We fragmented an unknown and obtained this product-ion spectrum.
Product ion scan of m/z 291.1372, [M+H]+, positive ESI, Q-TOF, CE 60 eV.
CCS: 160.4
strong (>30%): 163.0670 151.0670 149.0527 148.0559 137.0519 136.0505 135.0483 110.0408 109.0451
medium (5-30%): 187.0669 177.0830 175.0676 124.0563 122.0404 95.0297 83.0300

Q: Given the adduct [M+H]+, what is the neutral mass? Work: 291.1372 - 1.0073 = 290.1299 Da.
The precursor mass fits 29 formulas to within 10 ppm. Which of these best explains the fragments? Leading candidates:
C10H16F2N6O2 -1.2 ppm, 82%
C13H15FN6O +2.7 ppm, 89%
C11H20FN4O2P -3.0 ppm, 80%
Formula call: C13H15FN6O | +2.7 ppm | RDBE 9
Assigned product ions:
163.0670 C9H8FN2+, loss of C4H8N4O
151.0670 C8H8FN2+, loss of C5H8N4O
149.0527 C8H6FN2+, loss of C5H10N4O
148.0559 C9H7FN+, loss of C4H9N5O
137.0519 C7H6FN2+, loss of C6H10N4O
135.0483 C8H6FN+, loss of C5H10N5O
124.0563 C7H7FN+, loss of C6H9N5O
110.0408 C6H5FN+, loss of C7H11N5O
109.0451 C7H6F+, loss of C6H10N6O; fluorobenzyl
Output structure C(C(=O)N1CCCN(C)c2cc(F)ccc21)n1cnnn1, formula C13H15FN6O.
